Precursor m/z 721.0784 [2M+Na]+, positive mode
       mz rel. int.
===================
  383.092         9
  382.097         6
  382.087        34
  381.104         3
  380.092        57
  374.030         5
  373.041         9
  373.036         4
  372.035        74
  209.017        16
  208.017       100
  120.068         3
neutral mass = 349.0442
formula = C16H15NO4S2
fragments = 372.035 C16H15NNaO4S2+
smiles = COc1ccc(S(=O)Cc2ncc(-c3cccs3)o2)cc1OC
instrument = Bruker timsTOF Pro 2
collision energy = 40 eV
ccs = 257.0
